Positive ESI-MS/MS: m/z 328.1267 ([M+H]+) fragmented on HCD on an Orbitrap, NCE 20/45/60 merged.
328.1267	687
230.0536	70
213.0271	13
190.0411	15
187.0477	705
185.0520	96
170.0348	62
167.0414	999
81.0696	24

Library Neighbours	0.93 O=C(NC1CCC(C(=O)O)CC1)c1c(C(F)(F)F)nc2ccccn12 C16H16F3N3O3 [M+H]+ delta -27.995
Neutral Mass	327.1195
Candidate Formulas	C15H16F3N3O2 (-0.1 ppm), C8H16F3N9S (-2.2 ppm), C11H26N3O2PS2 (-3.0 ppm), C18H18FN3S (-3.4 ppm); 29 CHNOPSFCl formulas within 5 ppm
Formula	C15H16F3N3O2
Fragments	230.0536 C9H7F3N3O+, 187.0477 C8H6F3N2+, 170.0348 C9H4N3O+, 167.0414 C8H5F2N2+
Smiles	O=C(NC1CCC(O)CC1)c1c(C(F)(F)F)nc2ccccn12
Name	N-[(1r,4r)-4-hydroxycyclohexyl]-2-(trifluoromethyl)imidazo[1,2-a]pyridine-3-carboxamide
